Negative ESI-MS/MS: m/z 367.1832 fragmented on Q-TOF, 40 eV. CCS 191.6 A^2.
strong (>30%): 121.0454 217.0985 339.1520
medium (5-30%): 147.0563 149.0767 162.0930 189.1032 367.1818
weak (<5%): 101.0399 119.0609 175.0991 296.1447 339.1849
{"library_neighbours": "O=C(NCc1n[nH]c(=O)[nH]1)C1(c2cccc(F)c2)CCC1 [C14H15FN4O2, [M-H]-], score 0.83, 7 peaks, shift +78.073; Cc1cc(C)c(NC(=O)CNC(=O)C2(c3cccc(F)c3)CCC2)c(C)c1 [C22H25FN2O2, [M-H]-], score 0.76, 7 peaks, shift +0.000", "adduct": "[M-H]-", "neutral_mass": "368.1900", "formula": "C22H25FN2O2", "neutral_losses": "C2H4 (ethylene) to 339.1520", "groups": "amide, benzene ring, aryl fluoride", "smiles": "CC(C)C(=O)Nc1cccc(CNC(=O)C2(c3cccc(F)c3)CCC2)c1"}
